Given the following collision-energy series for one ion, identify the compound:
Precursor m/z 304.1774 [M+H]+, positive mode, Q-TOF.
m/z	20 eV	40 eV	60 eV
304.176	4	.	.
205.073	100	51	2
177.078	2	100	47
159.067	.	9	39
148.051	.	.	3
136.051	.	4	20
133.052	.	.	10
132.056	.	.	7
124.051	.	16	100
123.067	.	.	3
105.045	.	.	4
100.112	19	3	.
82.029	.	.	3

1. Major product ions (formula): 205.073 C9H9N4O2+, 177.078 C8H9N4O+, 159.067 C8H7N4+, 133.052 C6H5N4+, 100.112 C6H14N+
2. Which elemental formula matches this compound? C15H21N5O2
3. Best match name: N-cyclobutyl-N-ethyl-3-{1-methyl-4-oxo-1H,4H,5H-pyrazolo[3,4-d]pyrimidin-6-yl}propanamide
4. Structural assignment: c12nc(CCC(=O)N(CC)C3CCC3)[nH]c(=O)c1cnn2C
